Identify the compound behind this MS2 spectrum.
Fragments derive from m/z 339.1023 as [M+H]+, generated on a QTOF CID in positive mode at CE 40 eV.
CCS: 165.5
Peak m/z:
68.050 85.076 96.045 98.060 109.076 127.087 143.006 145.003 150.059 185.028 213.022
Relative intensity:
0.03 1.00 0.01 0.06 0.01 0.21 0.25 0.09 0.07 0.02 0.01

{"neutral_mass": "338.0946", "precursor_ion": "C15H17ClFN4O2+", "fragments": "143.006 C7H5ClF+, 127.087 C6H11N2O+, 85.076 C4H9N2+", "formula": "C15H16ClFN4O2", "rdbe": "9", "groups": "amide, primary amine, benzene ring, pyrrolidine, aryl fluoride, aryl chloride", "smiles": "CC(=O)N1CCC(N)(c2nc(Cc3cccc(Cl)c3F)no2)C1", "name": "1-(3-amino-3-{3-[(3-chloro-2-fluorophenyl)methyl]-1,2,4-oxadiazol-5-yl}pyrrolidin-1-yl)ethan-1-one"}
